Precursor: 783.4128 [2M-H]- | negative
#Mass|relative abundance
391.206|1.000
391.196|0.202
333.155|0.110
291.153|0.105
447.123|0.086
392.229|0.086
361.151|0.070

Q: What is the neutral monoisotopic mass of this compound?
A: 392.2111
Q: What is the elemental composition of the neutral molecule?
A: C21H29FN2O4
Q: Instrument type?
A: Bruker timsTOF Pro 2
Q: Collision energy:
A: 20/40/60 eV combined
Q: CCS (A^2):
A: 270.0
